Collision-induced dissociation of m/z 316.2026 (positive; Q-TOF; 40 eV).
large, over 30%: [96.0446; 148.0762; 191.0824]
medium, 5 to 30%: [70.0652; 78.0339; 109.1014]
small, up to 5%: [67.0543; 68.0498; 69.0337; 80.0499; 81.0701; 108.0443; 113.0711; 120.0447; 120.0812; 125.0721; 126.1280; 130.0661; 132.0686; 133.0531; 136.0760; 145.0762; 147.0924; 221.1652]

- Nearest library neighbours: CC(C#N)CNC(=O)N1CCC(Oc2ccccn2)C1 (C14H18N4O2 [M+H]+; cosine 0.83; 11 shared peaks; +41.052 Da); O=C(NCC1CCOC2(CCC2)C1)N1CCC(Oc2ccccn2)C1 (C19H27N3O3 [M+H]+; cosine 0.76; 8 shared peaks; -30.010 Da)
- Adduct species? [M+H]+
- Candidate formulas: C11H25N9S (-0.1 ppm), C13H28F3N3S (-0.9 ppm), C18H25N3O2 (+2.1 ppm), C8H23F2N9O2 (+3.3 ppm), C11H22FN9O (+6.9 ppm); 18 CHNOPSFCl formulas within 10 ppm
- Which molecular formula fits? C18H25N3O2
- Single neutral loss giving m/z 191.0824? C8H15N
- Are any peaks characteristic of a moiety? 70.0652 = pyrrolinium (proline/pyrrolidine immonium)
- Structural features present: urea; pyridine; pyrrolidine
- SMILES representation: O=C(NC1CC12CCCCC2)N1CCC(Oc2ccccn2)C1
